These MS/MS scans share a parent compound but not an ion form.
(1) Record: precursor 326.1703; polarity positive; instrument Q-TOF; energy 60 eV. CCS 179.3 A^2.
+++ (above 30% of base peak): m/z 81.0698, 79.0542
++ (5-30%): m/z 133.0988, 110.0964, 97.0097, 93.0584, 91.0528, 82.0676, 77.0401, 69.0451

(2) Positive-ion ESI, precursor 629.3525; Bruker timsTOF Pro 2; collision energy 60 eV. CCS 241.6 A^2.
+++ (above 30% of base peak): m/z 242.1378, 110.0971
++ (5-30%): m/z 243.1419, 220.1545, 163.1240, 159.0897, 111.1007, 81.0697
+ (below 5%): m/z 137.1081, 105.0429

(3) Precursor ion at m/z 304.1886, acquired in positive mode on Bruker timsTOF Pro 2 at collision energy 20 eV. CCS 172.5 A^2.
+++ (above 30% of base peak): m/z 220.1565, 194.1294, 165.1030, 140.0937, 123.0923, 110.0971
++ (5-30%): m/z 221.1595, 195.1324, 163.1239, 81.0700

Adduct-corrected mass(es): 303.1811 from 326.1703 as [M+Na]+; 303.1816 from 629.3525 as [2M+Na]+; 303.1813 from 304.1886 as [M+H]+.
formula	C14H21N7O
fragments	from the [M+H]+ precursor, 220.1565 C11H18N5+; 194.1294 C10H16N3O+; 165.1030 C9H13N2O+; 123.0923 C7H11N2+; 110.0971 C7H12N+
smiles	Cc1nc(C2(NCc3nnnn3C3CC3)CCCCC2)no1
